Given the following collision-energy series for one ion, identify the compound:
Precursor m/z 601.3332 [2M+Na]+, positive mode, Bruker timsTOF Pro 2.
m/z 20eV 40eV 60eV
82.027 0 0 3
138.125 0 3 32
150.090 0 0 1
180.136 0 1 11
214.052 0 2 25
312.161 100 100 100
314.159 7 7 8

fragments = 312.161 C14H27NNaO3S+; 214.052 C7H13NNaO3S+; 180.136 C9H19NNaO+; 138.125 C7H17NNa+
formula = C14H27NO3S
smiles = CCC(CC)(CC)NC(=O)CS(=O)(=O)C1CCCC1
name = 2-(cyclopentanesulfonyl)-N-(3-ethylpentan-3-yl)acetamide
